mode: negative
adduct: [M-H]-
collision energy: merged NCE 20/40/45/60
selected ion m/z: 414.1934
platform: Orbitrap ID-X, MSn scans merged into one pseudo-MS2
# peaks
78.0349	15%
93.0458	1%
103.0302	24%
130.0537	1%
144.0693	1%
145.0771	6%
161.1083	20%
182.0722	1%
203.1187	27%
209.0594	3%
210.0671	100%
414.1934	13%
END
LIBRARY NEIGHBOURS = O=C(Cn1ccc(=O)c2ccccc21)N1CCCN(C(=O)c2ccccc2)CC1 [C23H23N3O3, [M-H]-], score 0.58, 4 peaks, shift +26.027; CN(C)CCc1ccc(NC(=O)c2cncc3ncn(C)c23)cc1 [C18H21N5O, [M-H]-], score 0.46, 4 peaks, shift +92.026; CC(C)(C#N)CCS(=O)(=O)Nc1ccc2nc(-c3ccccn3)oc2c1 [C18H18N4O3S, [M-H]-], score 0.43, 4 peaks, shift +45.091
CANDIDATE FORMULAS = C24H25N5O2 (-0.4 ppm), C16H29N7O4S (+1.2 ppm), C17H31F2NO8 (-2.6 ppm), C15H34ClN5O4S (-3.2 ppm), C23H30ClN3O2 (-4.8 ppm); 44 CHNOPSFCl formulas within 5 ppm
FORMULA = C24H25N5O2
PRECURSOR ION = C24H24N5O2-
FRAGMENTS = 210.0671 C12H8N3O-, 203.1187 C12H15N2O-, 161.1083 C10H13N2-, 103.0302 C6H3N2-, 78.0349 C5H4N-
RDBE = 15
SMILES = c1c(NC(=O)c2cccnc2NCc2ccncc2)ccc2c1N(C(C)=O)CC2(C)C
